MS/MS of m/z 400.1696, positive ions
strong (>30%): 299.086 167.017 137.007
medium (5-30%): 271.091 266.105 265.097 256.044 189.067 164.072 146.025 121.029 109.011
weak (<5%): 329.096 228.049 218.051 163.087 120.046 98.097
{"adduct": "[M+H]+", "neutral_mass": "399.1617", "formula": "C21H25N3O3S", "precursor_ion": "C21H26N3O3S+", "fragments": "299.086 C16H15N2O2S+; 167.017 C8H7O2S+; 137.007 C7H5OS+", "smiles": "O=C(NCCN1CCCC1)c1ccc(NC(=O)c2cc3c(s2)CCOC3)cc1", "instrument": "Bruker timsTOF Pro 2", "collision_energy": "60 eV", "ccs": "213.4"}
